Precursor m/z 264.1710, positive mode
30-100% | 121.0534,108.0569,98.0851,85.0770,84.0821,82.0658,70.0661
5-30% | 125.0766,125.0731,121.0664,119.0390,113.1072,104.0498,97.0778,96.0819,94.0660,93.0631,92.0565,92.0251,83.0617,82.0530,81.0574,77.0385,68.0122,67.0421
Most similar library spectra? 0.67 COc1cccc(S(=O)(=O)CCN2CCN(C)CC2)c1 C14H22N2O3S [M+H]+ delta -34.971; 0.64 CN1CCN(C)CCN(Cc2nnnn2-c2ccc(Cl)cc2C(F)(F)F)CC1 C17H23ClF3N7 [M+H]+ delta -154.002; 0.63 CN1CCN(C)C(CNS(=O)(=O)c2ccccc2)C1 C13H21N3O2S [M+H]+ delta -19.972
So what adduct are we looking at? [M+H]+
Neutral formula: C14H21N3O2
Inferred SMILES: COc1cccc(NC(=O)CN2CCCNCC2)c1
MS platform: Bruker timsTOF Pro 2
Which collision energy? 60 eV
Collision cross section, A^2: 167.2
